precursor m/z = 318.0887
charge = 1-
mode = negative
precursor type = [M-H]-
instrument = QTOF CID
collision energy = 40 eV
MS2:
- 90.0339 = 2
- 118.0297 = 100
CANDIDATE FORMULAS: C18H13N3O3 (+0.9 ppm), C13H16F3N3OS (-2.0 ppm), C11H23Cl2NO5 (+2.0 ppm), C13H19F2N3S2 (-9.0 ppm), C15H23Cl2NS (+9.9 ppm); 63 CHNOPSFCl formulas within 10 ppm
FORMULA: C18H13N3O3
FRAGMENTS: 118.0297 C7H4NO-
SMILES: N#Cc1cccc(OCc2ccoc2C(=O)Nc2ccncc2)c1
NAME: 3-[(3-cyanophenoxy)methyl]-N-(pyridin-4-yl)furan-2-carboxamide
